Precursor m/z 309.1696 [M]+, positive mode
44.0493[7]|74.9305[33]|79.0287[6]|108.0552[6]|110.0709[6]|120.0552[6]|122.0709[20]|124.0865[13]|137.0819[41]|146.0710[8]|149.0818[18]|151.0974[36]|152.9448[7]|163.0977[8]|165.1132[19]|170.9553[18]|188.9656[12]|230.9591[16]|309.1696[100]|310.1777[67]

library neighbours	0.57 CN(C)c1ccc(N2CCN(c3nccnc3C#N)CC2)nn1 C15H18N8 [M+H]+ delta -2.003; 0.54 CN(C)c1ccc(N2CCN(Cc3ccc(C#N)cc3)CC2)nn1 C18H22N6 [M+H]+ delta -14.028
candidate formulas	C16H19N7 (-0.1 ppm), C18H22F3N (-0.9 ppm), C13H28NO5P (-1.2 ppm), C15H23N3O4 (+4.2 ppm); 12 CHNOPSFCl formulas within 5 ppm
formula	C16H19N7
fragments	165.1132 C8H13N4+, 151.0974 C7H11N4+, 149.0818 C7H9N4+, 137.0819 C6H9N4+, 122.0709 C6H8N3+
smiles	CN(C)c1ccc(N2CCN(c3cnccc3C#N)CC2)nn1
instrument	Orbitrap ID-X
collision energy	stepped or merged NCE 20/45/60
